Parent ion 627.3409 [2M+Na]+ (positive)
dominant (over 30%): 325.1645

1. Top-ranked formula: C16H22N4O2
2. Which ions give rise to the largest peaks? 325.1645 C16H22N4NaO2+
3. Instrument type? Bruker timsTOF Pro 2
4. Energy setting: 40 eV
5. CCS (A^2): 245.0
